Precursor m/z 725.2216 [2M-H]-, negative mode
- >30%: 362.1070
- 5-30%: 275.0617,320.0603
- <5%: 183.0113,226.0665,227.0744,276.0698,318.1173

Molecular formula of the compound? C18H21NO5S
Major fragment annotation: 362.1070 C18H20NO5S-, 320.0603 C15H14NO5S-, 227.0744 C11H15O3S-, 183.0113 C8H7O3S-
Which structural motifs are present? carboxylic acid, aniline nitrogen, sulfonamide, benzene ring
Canonical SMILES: CCCOc1cc(C)c(C)cc1S(=O)(=O)Nc1cccc(C(=O)O)c1
Instrument: Bruker timsTOF Pro 2
Which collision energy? 60 eV
CCS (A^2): 254.3
